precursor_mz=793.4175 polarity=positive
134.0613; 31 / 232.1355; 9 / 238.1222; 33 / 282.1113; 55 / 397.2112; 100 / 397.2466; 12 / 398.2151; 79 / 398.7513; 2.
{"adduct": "[2M+H]+", "formula": "C23H28N2O4", "fragments": "397.2112 C23H29N2O4+, 282.1113 C17H16NO3+, 238.1222 C16H16NO+", "rdbe": "11", "smiles": "C(Cc1ccccc1)(NC(=O)c1ccc(CN2CC(C)OC(C)C2)cc1)C(=O)O", "instrument": "Bruker timsTOF Pro 2", "collision_energy": "60 eV", "ccs": "286.6"}
